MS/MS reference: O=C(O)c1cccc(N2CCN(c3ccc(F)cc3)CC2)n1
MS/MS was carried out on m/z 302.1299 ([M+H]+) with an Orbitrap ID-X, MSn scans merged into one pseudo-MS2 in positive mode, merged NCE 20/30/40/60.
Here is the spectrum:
MID (5-30%)	93.045 [C5H5N2+] 93.057 [C6H7N+] 96.044 [C5H6NO+] 109.045 [C7H6F+] 119.060 [C7H7N2+] 122.040 [C7H5FN+] 133.076 [C8H9N2+] 136.056 [C8H7FN+] 191.081 [C10H11N2O2+] 229.114 302.130 [C16H17FN3O2+]
HIGH (above 30% of base peak)	165.066 [C8H9N2O2+] 256.124 [C15H15FN3+]
